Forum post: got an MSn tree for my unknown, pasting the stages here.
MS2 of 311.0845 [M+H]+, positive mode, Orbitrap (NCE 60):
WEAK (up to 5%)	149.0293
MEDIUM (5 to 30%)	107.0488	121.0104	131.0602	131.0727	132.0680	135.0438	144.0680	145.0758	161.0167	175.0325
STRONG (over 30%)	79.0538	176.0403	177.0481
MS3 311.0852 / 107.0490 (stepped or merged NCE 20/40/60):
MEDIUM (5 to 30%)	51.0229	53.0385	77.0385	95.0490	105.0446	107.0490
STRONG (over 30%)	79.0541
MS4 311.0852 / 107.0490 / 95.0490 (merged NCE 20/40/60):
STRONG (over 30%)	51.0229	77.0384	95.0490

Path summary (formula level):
C17H15N2O2S+, minus C10H8N2OS gives C7H7O+, minus C gives C6H7O+
FORMULA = C17H14N2O2S
SMILES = Cc1nnc(SC(C(=O)O)c2ccccc2)c2ccccc12
